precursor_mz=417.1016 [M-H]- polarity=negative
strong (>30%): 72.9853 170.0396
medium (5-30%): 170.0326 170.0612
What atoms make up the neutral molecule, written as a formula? C17H18F4N4O2S
Best-matching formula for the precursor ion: C17H17F4N4O2S-
What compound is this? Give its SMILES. CC(C)(NC(=O)Nc1nnc(C2CCCO2)s1)c1ccc(F)c(C(F)(F)F)c1
MS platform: Bruker timsTOF Pro 2
Energy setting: 60 eV
CCS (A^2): 220.4
